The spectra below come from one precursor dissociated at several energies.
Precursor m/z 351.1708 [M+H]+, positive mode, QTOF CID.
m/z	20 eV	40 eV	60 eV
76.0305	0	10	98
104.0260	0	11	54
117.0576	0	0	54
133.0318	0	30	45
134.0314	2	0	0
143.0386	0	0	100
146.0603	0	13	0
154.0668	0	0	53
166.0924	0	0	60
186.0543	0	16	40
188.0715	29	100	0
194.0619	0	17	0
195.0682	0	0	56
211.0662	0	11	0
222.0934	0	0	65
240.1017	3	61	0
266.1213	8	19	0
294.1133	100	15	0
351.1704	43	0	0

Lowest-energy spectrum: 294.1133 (C18H16NO3+) on top. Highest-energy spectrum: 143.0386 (C9H5NO+) on top.
fragments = 294.1133 C18H16NO3+; 240.1017 C15H14NO2+; 222.0934 C15H12NO+; 195.0682 C13H9NO+; 194.0619 C13H8NO+; 188.0715 C11H10NO2+; 154.0668 C11H8N+; 146.0603 C9H8NO+
formula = C21H22N2O3
smiles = CC1(C)CN(C(=O)c2cccc(C(=O)NC3CC3)c2)c2ccccc2O1
